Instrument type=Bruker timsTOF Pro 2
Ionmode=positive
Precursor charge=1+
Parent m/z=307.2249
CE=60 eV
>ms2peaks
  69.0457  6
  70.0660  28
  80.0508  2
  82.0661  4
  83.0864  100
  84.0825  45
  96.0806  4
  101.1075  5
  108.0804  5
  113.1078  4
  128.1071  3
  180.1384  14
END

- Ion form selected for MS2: [M+H]+
- For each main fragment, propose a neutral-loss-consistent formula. 84.0825 C5H10N+, 83.0864 C6H11+, 70.0660 C4H8N+
- Notable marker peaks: 84.0825 = tetrahydropyridinium (piperidine type)
- Identify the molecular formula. C15H26N6O
- What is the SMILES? Cn1nnc(CN2CCC(NC(=O)C3CCCCC3)CC2)n1
- Substance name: N-{1-[(2-methyl-2H-1,2,3,4-tetrazol-5-yl)methyl]piperidin-4-yl}cyclohexanecarboxamide
